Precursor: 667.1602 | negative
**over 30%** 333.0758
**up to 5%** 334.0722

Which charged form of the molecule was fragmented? [2M-H]-
Best-fit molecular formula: C15H15ClN4O3
MS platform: Bruker timsTOF Pro 2
Which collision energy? 40 eV
CCS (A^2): 242.0
